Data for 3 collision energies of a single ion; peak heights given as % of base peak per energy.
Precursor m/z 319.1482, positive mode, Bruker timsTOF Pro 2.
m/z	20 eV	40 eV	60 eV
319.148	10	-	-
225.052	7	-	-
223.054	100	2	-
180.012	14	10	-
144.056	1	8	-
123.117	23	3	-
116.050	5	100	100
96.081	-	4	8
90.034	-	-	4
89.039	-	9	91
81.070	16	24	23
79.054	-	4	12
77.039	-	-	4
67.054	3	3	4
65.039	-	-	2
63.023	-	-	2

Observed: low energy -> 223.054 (C10H11N2O2S+) base peak; high energy -> 116.050 (C8H6N+) base peak.
Adduct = [M+H]+
Fragments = 223.054 C10H11N2O2S+, 180.012 C8H6NO2S+, 123.117 C9H15+, 116.050 C8H6N+, 89.039 C7H5+, 81.070 C6H9+, 79.054 C6H7+
Formula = C17H22N2O2S
Smiles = Cc1ccc(C#N)cc1S(=O)(=O)N1C(C)CC2CCCCC21
